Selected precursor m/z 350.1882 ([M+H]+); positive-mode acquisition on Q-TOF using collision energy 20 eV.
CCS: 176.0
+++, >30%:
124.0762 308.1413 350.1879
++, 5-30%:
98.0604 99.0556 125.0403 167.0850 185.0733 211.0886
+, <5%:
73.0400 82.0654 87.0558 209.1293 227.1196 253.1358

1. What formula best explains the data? C18H24FN3O3
2. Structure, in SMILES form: Cc1noc(C)c1C(C)NC(=O)NCc1ccc(OC(C)C)c(F)c1
